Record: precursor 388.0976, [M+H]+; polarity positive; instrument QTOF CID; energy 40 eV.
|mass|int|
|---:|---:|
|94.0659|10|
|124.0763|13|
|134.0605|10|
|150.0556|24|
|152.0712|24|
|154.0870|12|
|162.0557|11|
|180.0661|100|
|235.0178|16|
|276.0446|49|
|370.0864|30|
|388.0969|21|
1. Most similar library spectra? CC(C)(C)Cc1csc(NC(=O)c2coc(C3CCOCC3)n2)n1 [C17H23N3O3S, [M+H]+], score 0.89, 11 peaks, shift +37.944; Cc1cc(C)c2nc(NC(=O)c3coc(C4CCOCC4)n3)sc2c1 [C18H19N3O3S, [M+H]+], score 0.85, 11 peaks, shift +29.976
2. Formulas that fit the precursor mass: C11H22F4NO5PS (+2.8 ppm), C18H17N3O5S (+3.7 ppm), C15H21ClF3NO3S (+5.3 ppm), C21H19F2NS2 (-6.1 ppm); 159 CHNOPSFCl formulas within 10 ppm
3. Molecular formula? C18H17N3O5S
4. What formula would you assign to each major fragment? 370.0864 C18H16N3O4S+; 276.0446 C12H10N3O3S+; 180.0661 C9H10NO3+; 162.0557 C9H8NO2+; 154.0870 C8H12NO2+; 152.0712 C8H10NO2+; 150.0556 C8H8NO2+; 124.0763 C7H10NO+
5. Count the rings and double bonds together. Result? 12
6. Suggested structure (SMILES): c12cc3c(cc1nc(NC(=O)c1coc(C4CCOCC4)n1)s2)OCCO3
